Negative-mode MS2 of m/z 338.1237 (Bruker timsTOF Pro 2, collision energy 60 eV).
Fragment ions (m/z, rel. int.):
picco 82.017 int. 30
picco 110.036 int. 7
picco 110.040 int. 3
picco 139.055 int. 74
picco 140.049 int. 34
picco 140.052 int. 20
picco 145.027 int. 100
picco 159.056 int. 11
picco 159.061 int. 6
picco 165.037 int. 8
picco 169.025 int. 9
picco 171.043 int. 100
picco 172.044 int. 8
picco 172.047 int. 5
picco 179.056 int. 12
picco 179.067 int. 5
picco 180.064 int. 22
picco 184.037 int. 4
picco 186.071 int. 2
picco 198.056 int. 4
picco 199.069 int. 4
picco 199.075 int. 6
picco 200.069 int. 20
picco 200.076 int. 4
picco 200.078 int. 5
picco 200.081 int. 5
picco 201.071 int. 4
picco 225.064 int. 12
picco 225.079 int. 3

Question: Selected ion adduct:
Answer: [M-H]-
Question: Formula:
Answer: C15H16F3N5O
Question: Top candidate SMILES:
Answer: O=C(Cn1cnnn1)NCC1(c2cccc(C(F)(F)F)c2)CCC1
